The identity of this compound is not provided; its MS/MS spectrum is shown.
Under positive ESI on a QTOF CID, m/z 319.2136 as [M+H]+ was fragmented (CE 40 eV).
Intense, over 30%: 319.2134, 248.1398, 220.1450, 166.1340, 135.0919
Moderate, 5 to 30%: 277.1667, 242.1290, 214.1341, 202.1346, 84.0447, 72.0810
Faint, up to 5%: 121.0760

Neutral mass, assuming [M+H]+: 319.2136 - 1.0073 = 318.2063 Da.
10 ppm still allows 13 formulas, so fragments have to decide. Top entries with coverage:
C17H26N4O2 +2.3 ppm, 98%
C12H27ClN8 +5.0 ppm, 74%
C10H23FN10O +7.2 ppm, 79%
Best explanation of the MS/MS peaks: C17H26N4O2 (+2.3 ppm, RDBE 7).
Proposed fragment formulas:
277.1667 C14H21N4O2+, loss of propene (C3H6)
248.1398 C13H18N3O2+, loss of C4H9N
242.1290 C14H16N3O+, loss of C3H11NO
220.1450 C12H18N3O+, loss of C5H9NO
214.1341 C13H16N3+, loss of C4H11NO2
202.1346 C12H16N3+, loss of C5H11NO2
166.1340 C9H16N3+, loss of C8H11NO2
135.0919 C8H11N2+, loss of C9H16N2O2
72.0810 C4H10N+, loss of C13H17N3O2
Matched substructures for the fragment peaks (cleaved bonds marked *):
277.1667 *N1CC(C(=O)N(C)CC2CCn3ccnc3C2)CC1=O
248.1398 *C(=O)CC(*)C(=O)N(C)CC1CCn2ccnc2C1
166.1340 *N(C)CC1CCn2ccnc2C1
135.0919 *CC1CCn2ccnc2C1
This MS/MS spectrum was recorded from CC(C)N1CC(C(=O)N(C)CC2CCn3ccnc3C2)CC1=O, which has the formula C17H26N4O2.
